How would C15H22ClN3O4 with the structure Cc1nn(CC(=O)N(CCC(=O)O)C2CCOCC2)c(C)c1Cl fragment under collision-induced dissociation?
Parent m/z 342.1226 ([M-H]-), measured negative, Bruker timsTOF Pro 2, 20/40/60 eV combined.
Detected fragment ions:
{"peaks": [[270.101, 100], [172.098, 94], [342.122, 44], [143.038, 20], [129.023, 3], [100.076, 3]]}
CCS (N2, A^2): 194.3
